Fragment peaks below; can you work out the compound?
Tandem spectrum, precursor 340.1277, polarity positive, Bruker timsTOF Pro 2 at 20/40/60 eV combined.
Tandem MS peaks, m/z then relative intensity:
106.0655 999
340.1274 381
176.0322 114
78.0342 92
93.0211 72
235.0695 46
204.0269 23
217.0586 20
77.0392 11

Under [M+H]+, neutral M equals 340.1277 - 1.0073 = 339.1204 Da.
Mass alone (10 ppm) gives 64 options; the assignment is C16H16F3N3O2, error +2.8 ppm, RDBE 9.
Product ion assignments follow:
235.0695 C9H10F3N2O2+, loss of C7H7N
176.0322 C7H5F3NO+, loss of C9H12N2O
106.0655 C7H8N+, loss of C9H9F3N2O2
93.0211 C5H3NO+, loss of C11H14F3N2O
78.0342 C5H4N+, loss of C11H13F3N2O2
Fragment-to-structure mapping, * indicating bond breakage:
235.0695 *N(C)C(=O)c1cccc(OCC(F)(F)F)n1
176.0322 *c1cccc(OCC(F)(F)F)n1
106.0655 *CCc1ccccn1
93.0211 *Oc1cccc(*)n1
Conclusion: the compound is C(=O)(c1cccc(OCC(F)(F)F)n1)N(C)CCc1ccccn1, formula C16H16F3N3O2.
